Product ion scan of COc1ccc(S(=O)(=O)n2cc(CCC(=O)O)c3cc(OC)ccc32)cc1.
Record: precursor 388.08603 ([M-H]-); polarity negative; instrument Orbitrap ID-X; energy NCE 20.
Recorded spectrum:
[79.95728, 3%] [O3S-]|[155.98874, 15%] [C6H4O3S-]|[171.01213, 100%] [C7H7O3S-]|[172.07683, 11%] [C11H10NO-]|[344.09500, 9%] [C18H18NO4S-]|[388.08475, 51%] [C19H18NO6S-]
